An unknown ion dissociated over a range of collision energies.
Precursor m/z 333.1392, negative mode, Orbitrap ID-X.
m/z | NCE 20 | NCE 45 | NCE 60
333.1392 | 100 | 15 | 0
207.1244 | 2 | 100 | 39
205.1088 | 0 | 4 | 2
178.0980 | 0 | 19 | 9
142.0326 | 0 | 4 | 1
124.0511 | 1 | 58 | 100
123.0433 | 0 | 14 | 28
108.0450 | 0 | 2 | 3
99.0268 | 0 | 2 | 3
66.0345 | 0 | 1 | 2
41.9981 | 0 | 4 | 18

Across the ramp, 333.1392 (C16H21N4O2S-) is the base peak at the low end and 124.0511 (C5H6N3O-) at the high end.
Q: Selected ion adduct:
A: [M-H]-
Q: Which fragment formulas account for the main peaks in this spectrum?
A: 207.1244 C10H15N4O-, 178.0980 C9H12N3O-, 124.0511 C5H6N3O-, 123.0433 C5H5N3O-, 41.9981 CNO-
Q: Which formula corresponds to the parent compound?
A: C16H22N4O2S
Q: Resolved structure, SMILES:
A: O=C(N1CCC(n2nc(C3CC3)[nH]c2=O)CC1)C12CSC(C1)C2
